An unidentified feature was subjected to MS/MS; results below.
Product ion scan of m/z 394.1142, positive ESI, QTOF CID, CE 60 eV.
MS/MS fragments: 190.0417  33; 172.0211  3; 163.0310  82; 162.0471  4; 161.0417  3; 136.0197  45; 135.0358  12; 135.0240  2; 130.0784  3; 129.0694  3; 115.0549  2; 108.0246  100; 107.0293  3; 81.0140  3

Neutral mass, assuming [M+H]+: 394.1142 - 1.0073 = 393.1069 Da.
Mass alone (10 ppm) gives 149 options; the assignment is C20H16FN5OS, error +2.5 ppm, RDBE 15.
Major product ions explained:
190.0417 C9H5FN3O+, loss of C11H12N2S
162.0471 C8H5FN3+, loss of C12H12N2OS
136.0197 C7H3FNO+, loss of C13H14N4S
108.0246 C6H3FN+, loss of C14H14N4OS
107.0293 C7H4F+, loss of C13H13N5OS
The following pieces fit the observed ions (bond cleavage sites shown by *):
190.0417 *C(=O)c1ccc(-n2cncn2)c(F)c1
162.0471 *c1ccc(-n2cncn2)c(F)c1
136.0197 *NC(=O)c1ccc(*)c(F)c1
Correct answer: n1cncn1-c1ccc(C(=O)Nc2nc(-c3ccc(C)cc3)c(C)s2)cc1F with formula C20H16FN5OS
